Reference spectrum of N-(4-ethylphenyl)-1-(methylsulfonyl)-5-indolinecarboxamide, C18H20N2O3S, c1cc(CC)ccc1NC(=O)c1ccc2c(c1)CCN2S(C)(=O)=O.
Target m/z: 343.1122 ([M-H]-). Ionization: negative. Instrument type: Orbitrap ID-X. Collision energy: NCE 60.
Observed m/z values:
[116.0501, 0.30] C8H6N-, [237.1153, 0.06] C16H15NO-, [263.1189, 1.00] C17H15N2O-, [264.1267, 0.07] C17H16N2O-
